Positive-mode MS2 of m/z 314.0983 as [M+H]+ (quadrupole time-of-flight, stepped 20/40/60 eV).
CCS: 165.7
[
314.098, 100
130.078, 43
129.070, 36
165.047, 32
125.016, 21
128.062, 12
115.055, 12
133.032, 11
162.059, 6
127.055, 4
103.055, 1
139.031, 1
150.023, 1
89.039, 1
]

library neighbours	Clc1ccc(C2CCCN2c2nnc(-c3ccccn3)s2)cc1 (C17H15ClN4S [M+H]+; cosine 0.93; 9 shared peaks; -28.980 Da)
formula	C15H20ClNO2S
precursor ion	C15H21ClNO2S+
fragments	165.047 C10H10Cl+; 130.078 C10H10+; 129.070 C10H9+
diagnostic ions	125.016 = chlorobenzyl
smiles	O=S1(=O)CCC(CN2CCCC2c2ccccc2Cl)C1
